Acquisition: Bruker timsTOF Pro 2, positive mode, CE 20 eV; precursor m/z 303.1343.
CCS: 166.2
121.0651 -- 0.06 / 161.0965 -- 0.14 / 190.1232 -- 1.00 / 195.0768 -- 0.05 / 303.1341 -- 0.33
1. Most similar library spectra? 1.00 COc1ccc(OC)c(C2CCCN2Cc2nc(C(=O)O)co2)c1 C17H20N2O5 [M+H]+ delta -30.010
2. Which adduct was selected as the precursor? [M+H]+
3. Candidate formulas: C16H18N2O4 (+1.2 ppm), C12H25F2O2PS (-3.5 ppm), C16H21ClF2O (+7.0 ppm), C11H24FO6P (-8.0 ppm), C11H24F2N2OS2 (-9.2 ppm); 41 CHNOPSFCl formulas within 10 ppm
4. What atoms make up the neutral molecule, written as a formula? C16H18N2O4
5. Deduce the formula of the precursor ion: C16H19N2O4+
6. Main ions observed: 195.0768 C9H11N2O3+, 190.1232 C12H16NO+, 161.0965 C11H13O+, 121.0651 C8H9O+
7. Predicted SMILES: C(c1nc(C(=O)O)co1)N1CCCC1c1ccccc1OC
